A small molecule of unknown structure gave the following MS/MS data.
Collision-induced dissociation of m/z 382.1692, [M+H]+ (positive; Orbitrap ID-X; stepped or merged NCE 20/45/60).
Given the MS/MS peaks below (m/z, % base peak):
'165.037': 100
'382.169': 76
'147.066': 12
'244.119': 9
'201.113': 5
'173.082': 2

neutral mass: 381.1623
precursor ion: C20H24N5OS+
formula: C20H23N5OS
rdbe: 12
name: N-(1-{[1,2,4]TRIAZOLO[4,3-A]PYRIDIN-3-YL}PIPERIDIN-4-YL)-4,5,6,7-TETRAHYDRO-1-BENZOTHIOPHENE-2-CARBOXAMIDE
smiles: C1CCc2sc(C(=O)NC3CCN(c4nnc5ccccn45)CC3)cc2C1
